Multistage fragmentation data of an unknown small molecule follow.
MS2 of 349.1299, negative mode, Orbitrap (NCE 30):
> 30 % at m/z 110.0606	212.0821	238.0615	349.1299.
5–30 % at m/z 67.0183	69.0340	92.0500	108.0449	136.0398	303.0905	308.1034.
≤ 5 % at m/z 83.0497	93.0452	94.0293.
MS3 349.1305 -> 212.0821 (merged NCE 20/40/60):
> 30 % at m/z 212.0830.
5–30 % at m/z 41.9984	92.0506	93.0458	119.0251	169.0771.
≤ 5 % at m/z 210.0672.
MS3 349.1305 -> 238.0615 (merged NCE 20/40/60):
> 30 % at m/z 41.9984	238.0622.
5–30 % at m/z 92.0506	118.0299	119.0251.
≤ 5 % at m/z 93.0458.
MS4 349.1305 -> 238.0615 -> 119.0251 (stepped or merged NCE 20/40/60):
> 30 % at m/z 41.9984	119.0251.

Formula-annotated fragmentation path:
C19H17N4O3- -(C7H7NO2)-> C12H10N3O-
C19H17N4O3- -(C6H9NO)-> C13H8N3O2- -(C7H5NO)-> C6H3N2O-
Adduct	[M-H]-
Formula	C19H18N4O3
Smiles	O=C(Nc1ccccn1)c1cccc(NC(=O)Cc2c(C)noc2C)c1
Name	3-[2-(3,5-dimethyl-1,2-oxazol-4-yl)acetamido]-N-(pyridin-2-yl)benzamide
